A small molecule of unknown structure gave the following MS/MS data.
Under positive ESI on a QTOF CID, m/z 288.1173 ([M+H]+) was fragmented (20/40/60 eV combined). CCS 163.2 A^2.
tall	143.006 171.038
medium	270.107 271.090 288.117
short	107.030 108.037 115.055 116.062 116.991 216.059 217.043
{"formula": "C14H19ClFNO2", "smiles": "CC(CCO)NC(=O)C(C)(C)c1ccc(Cl)cc1F"}
